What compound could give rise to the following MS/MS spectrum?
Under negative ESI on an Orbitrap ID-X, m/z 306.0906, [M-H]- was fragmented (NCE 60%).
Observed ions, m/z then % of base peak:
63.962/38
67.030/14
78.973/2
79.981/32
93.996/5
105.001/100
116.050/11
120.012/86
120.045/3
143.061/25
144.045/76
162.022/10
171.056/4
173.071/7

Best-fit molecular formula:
C14H17N3O3S
Substructures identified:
alcohol, sulfonamide, benzene ring, pyrazole
Inferred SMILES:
C1CC1S(=O)(=O)NCC(O)c1ccc(-n2cccn2)cc1
Compound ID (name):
N-{2-hydroxy-2-[4-(1H-pyrazol-1-yl)phenyl]ethyl}cyclopropanesulfonamide
